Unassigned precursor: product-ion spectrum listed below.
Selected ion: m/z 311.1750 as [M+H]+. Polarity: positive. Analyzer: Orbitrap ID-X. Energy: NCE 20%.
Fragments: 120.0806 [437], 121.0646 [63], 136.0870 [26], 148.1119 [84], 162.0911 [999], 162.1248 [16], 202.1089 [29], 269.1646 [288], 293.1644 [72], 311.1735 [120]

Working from [M+H]+: M = 311.1750 - 1.0073 = 310.1677 Da.
We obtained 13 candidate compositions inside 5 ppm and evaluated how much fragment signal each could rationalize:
C9H20F2N8O2 0.0 ppm, 73%
C19H22N2O2 -1.3 ppm, 96%
C12H19FN8O +3.7 ppm, 96%
C16H23FN2O3 -5.0 ppm, 79%
Rather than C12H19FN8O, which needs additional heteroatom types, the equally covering C19H22N2O2 is selected (-1.3 ppm, RDBE 10).
The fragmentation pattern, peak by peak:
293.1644 C19H21N2O+, loss of water (H2O)
269.1646 C17H21N2O+, loss of ketene (C2H2O)
162.0911 C10H12NO+, loss of C9H11NO
120.0806 C8H10N+, loss of C11H13NO2
In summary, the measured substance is CC(=O)Nc1ccc(Cc2ccc(C)c(NC(C)=O)c2)cc1C, of composition C19H22N2O2.
